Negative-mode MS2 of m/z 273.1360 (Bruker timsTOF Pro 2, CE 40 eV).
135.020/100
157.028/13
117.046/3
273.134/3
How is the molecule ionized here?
[M-H]-
Monoisotopic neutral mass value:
274.1430
Formulas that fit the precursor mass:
C6H20ClFN8O (0.0 ppm), C14H18N4O2 (+1.1 ppm), C11H22ClF3N2 (+3.3 ppm), C9H19ClN8 (+4.2 ppm), C13H23ClN2O2 (-5.6 ppm); 12 CHNOPSFCl formulas within 10 ppm
Best-fit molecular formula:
C14H18N4O2
What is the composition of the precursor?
C14H17N4O2-
Structural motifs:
amide; pyridine; pyrazole
Proposed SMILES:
Cn1cc(C(=O)Nc2ccncc2O)c(C(C)(C)C)n1
Can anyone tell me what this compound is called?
3-tert-butyl-N-(3-hydroxypyridin-4-yl)-1-methyl-1H-pyrazole-4-carboxamide
